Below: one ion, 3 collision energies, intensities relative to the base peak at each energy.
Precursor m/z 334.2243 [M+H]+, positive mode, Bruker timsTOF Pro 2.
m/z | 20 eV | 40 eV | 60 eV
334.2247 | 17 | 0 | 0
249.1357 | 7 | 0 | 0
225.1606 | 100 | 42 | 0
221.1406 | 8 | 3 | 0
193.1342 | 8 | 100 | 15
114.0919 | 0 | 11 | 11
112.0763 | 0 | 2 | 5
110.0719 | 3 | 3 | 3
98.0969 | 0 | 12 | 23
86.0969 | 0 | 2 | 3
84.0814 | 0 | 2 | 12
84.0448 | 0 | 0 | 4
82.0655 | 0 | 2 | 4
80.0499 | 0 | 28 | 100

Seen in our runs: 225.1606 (C12H21N2O2+) tops the low-energy scan, 80.0499 (C5H6N+) tops the high-energy scan.
1. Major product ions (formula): 225.1606 C12H21N2O2+; 193.1342 C11H17N2O+; 114.0919 C6H12NO+; 98.0969 C6H12N+; 84.0814 C5H10N+; 80.0499 C5H6N+
2. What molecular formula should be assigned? C17H27N5O2
3. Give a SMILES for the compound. COC1CC(c2nnc3n2CCC3)N(CC(=O)N2CCCCC2)C1
